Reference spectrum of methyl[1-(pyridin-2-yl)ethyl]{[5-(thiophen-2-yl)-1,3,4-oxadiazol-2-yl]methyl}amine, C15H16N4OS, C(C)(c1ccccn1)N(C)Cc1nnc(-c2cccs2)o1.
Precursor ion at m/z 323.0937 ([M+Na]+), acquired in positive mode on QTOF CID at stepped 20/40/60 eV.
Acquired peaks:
78.0337 / 3.4% [C5H4N+], 106.0655 / 55.0% [C7H8N+], 134.0407 / 11.4%, 149.1075 / 30.4% [C9H13N2+], 161.0982 / 2.1%, 176.1193 / 18.5%, 323.0945 / 100.0% [C15H16N4NaOS+]
CCS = 177.0
